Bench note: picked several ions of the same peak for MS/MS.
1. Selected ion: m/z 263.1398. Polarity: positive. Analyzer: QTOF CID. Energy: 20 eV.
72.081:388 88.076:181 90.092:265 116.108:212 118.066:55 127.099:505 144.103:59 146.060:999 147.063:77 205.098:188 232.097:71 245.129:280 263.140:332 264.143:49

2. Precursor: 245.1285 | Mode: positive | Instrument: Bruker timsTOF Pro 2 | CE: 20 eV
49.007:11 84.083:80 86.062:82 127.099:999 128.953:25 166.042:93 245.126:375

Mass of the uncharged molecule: 262.1325 from 263.1398 as [M+H]+, 262.1318 from 245.1285 as [M+H-H2O]+.
formula: C14H18N2O3
fragments: from the [M+H]+ precursor, 245.129 C14H17N2O2+; 146.060 C9H8NO+; 127.099 C7H13NO+; 90.092 C4H12NO+; 72.081 C4H10N+
smiles: CN(C(=O)C(C)Oc1cccc(C#N)c1)C(C)CO
name: 2-(3-cyanophenoxy)-N-[(2S)-1-hydroxypropan-2-yl]-N-methylpropanamide
